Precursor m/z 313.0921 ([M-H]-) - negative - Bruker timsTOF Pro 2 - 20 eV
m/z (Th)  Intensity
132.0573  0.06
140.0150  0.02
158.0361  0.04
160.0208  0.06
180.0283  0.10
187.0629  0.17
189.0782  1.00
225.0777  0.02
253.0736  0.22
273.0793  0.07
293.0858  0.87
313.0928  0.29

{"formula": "C13H13F3N4O2", "groups": "amide, benzene ring, pyrazole, trifluoromethyl", "smiles": "O=C(CCC(F)(F)F)NCC(=O)Nc1ccc2c[nH]nc2c1"}
